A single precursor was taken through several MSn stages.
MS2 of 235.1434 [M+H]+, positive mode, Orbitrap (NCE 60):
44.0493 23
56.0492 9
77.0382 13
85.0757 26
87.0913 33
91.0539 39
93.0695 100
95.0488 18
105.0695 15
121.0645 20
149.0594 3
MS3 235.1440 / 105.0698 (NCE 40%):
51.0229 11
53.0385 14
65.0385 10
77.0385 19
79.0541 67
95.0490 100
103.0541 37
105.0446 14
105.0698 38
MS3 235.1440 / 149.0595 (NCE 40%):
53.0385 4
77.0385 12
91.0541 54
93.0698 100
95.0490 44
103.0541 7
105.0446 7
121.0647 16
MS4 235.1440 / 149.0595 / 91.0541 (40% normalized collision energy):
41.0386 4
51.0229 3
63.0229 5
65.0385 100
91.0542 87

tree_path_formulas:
C13H19N2O2+, minus C5H10N2O2 gives C8H9+
C13H19N2O2+, minus C4H10N2 gives C9H9O2+, minus C2H2O2 gives C7H7+
Question: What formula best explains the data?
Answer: C13H18N2O2
Question: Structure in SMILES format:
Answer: Cc1cccc(C(C(=O)O)N2CCNCC2)c1
